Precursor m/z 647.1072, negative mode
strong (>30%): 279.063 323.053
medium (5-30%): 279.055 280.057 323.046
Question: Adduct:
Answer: [2M-H]-
Question: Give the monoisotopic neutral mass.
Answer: 324.0580
Question: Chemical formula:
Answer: C14H13FN2O4S
Question: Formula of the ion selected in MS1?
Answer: C28H25F2N4O8S2-
Question: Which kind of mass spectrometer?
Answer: Bruker timsTOF Pro 2
Question: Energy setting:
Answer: 20 eV
Question: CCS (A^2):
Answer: 230.1
